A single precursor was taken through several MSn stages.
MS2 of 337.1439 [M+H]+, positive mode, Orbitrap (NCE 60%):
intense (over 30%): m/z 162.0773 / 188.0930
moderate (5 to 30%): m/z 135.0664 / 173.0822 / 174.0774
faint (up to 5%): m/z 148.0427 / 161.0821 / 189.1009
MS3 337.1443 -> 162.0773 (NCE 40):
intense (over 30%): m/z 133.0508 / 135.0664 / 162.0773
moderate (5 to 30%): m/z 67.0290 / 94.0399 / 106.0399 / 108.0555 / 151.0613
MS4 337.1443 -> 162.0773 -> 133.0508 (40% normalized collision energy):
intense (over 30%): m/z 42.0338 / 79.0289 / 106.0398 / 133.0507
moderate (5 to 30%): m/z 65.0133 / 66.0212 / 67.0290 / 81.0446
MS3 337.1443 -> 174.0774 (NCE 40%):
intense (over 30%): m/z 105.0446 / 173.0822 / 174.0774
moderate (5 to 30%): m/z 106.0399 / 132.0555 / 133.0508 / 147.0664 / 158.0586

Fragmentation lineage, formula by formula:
C14H21N6O2S+ -(C7H13NO2S)-> C7H8N5+ -(CH3N)-> C6H5N4+
C14H21N6O2S+ -(C6H13NO2S)-> C8H8N5+
{"formula": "C14H20N6O2S", "smiles": "C1C(CN(C)S(=O)(=O)C2CC2)CN1c1ncnc2ncn(C)c12"}
